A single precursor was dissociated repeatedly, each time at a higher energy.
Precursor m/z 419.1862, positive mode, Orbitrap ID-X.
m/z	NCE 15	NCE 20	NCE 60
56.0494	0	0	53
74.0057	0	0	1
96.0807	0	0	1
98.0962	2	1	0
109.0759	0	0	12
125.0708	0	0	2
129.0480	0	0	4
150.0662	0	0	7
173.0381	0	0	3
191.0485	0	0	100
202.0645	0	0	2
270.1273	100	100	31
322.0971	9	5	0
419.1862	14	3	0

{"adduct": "[M+H]+", "fragments": "270.1273 C12H20N3O2S+, 109.0759 C6H9N2+, 56.0494 C3H6N+", "formula": "C19H26N6O3S", "smiles": "CCn1cc(S(=O)(=O)N2CCC(COc3ccc4nc(C)cn4n3)CC2)nc1C"}
